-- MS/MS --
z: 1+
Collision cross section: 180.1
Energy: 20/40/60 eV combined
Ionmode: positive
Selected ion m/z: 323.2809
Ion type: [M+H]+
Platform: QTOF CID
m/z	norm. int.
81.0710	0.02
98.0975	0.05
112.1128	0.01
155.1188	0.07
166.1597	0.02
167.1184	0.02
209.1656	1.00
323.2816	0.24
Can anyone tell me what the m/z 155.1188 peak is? C8H15N2O+
What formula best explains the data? C18H34N4O
Functional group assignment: primary amine; tertiary amine; urea; piperidine
Structure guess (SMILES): CC(NC(=O)NC1CCCCC1N)C1CCCN(C2CCC2)C1
